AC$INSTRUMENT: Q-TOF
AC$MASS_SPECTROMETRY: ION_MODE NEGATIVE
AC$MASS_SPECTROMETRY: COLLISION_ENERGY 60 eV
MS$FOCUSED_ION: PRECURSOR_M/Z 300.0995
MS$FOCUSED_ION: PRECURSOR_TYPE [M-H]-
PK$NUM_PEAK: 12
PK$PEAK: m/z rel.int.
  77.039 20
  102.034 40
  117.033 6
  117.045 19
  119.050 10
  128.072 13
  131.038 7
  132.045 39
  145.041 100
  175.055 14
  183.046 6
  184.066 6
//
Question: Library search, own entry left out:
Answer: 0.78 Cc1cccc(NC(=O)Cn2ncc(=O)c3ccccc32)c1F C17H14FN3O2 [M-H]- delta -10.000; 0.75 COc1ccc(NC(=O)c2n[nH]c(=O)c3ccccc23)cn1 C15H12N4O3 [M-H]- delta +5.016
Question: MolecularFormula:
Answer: C15H15N3O4
Question: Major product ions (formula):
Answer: 145.041 C8H5N2O-; 128.072 C6H10NO2-; 117.045 C7H5N2-; 77.039 C6H5-
Question: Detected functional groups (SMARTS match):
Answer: carboxylic acid; amide; benzene ring; piperidine
Question: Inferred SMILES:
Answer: O=C(O)C1CCCCN1C(=O)c1n[nH]c(=O)c2ccccc12
